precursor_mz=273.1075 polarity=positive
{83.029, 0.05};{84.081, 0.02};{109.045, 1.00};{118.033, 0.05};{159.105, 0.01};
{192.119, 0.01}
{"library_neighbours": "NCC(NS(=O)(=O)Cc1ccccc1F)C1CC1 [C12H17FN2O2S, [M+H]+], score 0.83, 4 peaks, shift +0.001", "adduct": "[M+H]+", "candidate_formulas": "C12H14F6 (+0.9 ppm), C9H18F2N2O3S (-1.5 ppm), C10H11F3N6 (+1.8 ppm), C12H17FN2O2S (+2.7 ppm), C11H19ClF2O3 (+4.2 ppm); 29 CHNOPSFCl formulas within 10 ppm", "formula": "C12H17FN2O2S", "diagnostic_ions": "109.045 = fluorobenzyl; 84.081 = tetrahydropyridinium (piperidine type)", "smiles": "NC1CCCN(S(=O)(=O)Cc2ccc(F)cc2)C1", "instrument": "Bruker timsTOF Pro 2", "collision_energy": "40 eV", "ccs": "161.7"}
